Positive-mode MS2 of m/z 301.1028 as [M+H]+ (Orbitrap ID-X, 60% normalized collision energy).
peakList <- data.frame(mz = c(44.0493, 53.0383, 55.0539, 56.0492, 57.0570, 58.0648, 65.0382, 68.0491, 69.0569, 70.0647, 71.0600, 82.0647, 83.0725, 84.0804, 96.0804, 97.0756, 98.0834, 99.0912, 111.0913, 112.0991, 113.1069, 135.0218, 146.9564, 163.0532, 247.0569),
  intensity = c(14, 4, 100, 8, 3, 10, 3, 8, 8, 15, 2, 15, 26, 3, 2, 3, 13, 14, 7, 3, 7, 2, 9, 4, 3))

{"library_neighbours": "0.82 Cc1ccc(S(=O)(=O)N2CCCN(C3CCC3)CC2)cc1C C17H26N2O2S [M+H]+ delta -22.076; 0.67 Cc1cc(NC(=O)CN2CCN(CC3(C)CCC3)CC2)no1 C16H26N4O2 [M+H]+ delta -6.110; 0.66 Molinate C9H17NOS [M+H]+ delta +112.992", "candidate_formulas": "C8H21ClN6S2 (-0.8 ppm), C8H12F4N6O2 (-0.9 ppm), C18H14F2O2 (-2.2 ppm), C8H13ClN10O (-2.4 ppm), C13H20N2O2S2 (-3.7 ppm); 22 CHNOPSFCl formulas within 5 ppm", "formula": "C13H20N2O2S2", "fragments": "99.0912 C5H11N2+; 98.0834 C5H10N2+; 83.0725 C5H9N+; 82.0647 C5H8N+; 70.0647 C4H8N+; 58.0648 C3H8N+; 55.0539 C4H7+; 44.0493 C2H6N+", "smiles": "C1CN(C2CCC2)CCN(S(=O)(=O)c2cccs2)C1"}
